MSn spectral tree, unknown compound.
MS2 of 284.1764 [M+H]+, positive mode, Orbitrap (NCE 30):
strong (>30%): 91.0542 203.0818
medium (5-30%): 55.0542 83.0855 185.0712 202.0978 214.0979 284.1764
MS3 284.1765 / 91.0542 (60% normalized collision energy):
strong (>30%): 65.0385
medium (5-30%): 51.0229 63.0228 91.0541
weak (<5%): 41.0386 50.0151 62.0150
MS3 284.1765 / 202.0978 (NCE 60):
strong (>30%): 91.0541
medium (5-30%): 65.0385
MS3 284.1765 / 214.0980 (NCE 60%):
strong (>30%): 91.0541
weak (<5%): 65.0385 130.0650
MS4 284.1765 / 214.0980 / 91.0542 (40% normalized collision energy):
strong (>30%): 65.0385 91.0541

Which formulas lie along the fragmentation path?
C17H22N3O+, minus C10H15N3O gives C7H7+
C17H22N3O+, minus C6H10 gives C11H12N3O+
C17H22N3O+, minus C5H10 gives C12H12N3O+, minus C5H5N3O gives C7H7+
What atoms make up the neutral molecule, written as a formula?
C17H21N3O
Which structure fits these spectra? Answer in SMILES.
CC1(C)CCCN1C(=O)c1ccn(Cc2ccccc2)n1
